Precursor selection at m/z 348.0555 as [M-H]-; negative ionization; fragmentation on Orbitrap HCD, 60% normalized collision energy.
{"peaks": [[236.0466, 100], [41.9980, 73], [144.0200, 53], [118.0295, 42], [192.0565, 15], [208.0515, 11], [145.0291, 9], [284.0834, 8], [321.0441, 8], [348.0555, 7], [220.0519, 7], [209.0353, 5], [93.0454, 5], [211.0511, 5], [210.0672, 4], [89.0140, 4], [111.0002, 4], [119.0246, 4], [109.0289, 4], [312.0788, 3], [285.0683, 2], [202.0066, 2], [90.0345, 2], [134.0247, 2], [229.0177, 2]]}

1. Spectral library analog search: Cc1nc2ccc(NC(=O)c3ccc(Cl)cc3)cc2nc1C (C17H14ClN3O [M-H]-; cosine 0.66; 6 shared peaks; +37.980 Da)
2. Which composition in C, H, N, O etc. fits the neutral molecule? C19H12ClN3O2
3. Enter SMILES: O=C(Nc1cncc(-c2nc3ccccc3o2)c1)c1cccc(Cl)c1
